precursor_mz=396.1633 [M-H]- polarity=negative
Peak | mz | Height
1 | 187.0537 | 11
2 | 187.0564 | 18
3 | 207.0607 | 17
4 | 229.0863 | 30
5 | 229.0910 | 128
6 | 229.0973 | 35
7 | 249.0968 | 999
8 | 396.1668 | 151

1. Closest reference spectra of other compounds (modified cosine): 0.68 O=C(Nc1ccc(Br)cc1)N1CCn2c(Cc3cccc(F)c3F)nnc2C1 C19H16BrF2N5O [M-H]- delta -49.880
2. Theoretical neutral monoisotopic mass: 397.1714
3. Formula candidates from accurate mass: C17H26F3NO6 (-1.6 ppm), C21H21F2N5O (-2.1 ppm), C11H24F5N7OS (+5.7 ppm); 94 CHNOPSFCl formulas within 10 ppm
4. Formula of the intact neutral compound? C21H21F2N5O
5. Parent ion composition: C21H20F2N5O-
6. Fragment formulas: 249.0968 C12H11F2N4-
7. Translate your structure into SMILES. O=C(NCCc1ccccc1)N1CCn2c(Cc3cccc(F)c3F)nnc2C1
8. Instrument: Bruker timsTOF Pro 2
9. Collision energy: 20 eV
10. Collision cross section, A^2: 194.2
